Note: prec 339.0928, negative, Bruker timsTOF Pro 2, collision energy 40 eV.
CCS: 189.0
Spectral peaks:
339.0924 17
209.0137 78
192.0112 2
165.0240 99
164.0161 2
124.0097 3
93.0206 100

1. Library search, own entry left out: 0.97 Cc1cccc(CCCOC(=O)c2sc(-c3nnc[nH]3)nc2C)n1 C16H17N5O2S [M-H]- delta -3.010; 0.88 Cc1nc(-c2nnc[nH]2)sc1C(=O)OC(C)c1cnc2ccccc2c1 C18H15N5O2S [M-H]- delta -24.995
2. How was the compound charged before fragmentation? [M-H]-
3. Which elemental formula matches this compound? C17H16N4O2S
4. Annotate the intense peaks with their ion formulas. 209.0137 C7H5N4O2S-, 165.0240 C6H5N4S-
5. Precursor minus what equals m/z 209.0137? C10H10
6. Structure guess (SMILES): Cc1nc(-c2nnc[nH]2)sc1C(=O)OC1(Cc2ccccc2)CC1
7. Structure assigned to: 1-benzylcyclopropyl 4-methyl-2-(4H-1,2,4-triazol-3-yl)-1,3-thiazole-5-carboxylate
